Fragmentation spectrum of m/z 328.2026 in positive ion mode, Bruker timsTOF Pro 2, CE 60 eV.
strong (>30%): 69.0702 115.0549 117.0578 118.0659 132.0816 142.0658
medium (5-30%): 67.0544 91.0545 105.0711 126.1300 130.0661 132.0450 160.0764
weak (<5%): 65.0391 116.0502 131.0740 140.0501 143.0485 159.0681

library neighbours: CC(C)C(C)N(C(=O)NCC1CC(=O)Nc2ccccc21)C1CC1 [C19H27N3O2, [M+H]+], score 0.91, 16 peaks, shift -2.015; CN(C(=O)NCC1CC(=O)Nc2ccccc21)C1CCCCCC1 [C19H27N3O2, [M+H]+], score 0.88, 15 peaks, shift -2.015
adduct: [M+H]+
candidate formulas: C19H25N3O2 (+2.0 ppm), C16H29ClF3N (+3.9 ppm), C13H30ClN3O4 (+8.7 ppm); 27 CHNOPSFCl formulas within 10 ppm
formula: C19H25N3O2
precursor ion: C19H26N3O2+
fragments: 132.0816 C9H10N+; 118.0659 C8H8N+; 69.0702 C5H9+
smiles: O=C1CC(CNC(=O)N(C2CCCC2)C2CC2)c2ccccc2N1
